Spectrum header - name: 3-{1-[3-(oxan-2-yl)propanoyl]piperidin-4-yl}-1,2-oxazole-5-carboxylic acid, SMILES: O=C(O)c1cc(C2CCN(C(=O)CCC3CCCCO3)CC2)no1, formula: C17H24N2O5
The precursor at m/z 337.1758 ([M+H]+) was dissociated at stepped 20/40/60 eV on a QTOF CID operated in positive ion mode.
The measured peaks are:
30-100%: 337.177 [C17H25N2O5+]; 197.093 [C9H13N2O3+]; 141.092 [C8H13O2+] | 5-30%: 123.093 [C7H11N2+]; 97.065 [C6H9O+]; 95.086 [C7H11+]; 81.046; 151.087 [C8H11N2O+]; 123.081 [C8H11O+]; 81.071 [C6H9+] | 0-5%: 79.055 [C6H7+]; 85.029 [C4H5O2+]; 94.066 [C6H8N+]
Ion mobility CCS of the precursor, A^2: 181.9
